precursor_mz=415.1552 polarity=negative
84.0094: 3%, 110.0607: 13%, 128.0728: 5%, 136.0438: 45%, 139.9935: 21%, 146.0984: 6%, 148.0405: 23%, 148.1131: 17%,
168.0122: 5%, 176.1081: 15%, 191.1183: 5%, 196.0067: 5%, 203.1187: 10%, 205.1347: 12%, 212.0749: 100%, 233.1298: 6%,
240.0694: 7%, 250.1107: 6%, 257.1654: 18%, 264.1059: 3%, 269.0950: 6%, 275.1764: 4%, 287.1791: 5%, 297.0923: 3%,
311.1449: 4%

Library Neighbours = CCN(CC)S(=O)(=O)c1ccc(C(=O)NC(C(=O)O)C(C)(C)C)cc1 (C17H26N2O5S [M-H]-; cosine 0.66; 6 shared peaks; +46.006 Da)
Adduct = [M+HCOO]-
Formula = C17H26N2O5S
Precursor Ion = C18H27N2O7S-
Fragments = 269.0950 C12H17N2O3S-, 240.0694 C11H14NO3S-, 212.0749 C10H14NO2S-, 176.1081 C11H14NO-, 148.1131 C10H14N-, 139.9935 C6H4O2S-, 136.0438 C4H10NO2S-, 110.0607 C6H8NO-
Groups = amide; alcohol; sulfonamide; benzene ring; piperidine
Smiles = CC(C)CNS(=O)(=O)c1ccc(C(=O)N2CCC(CO)C(O)C2)cc1
Instrument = Bruker timsTOF Pro 2
Collision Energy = 60 eV
Ccs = 192.7
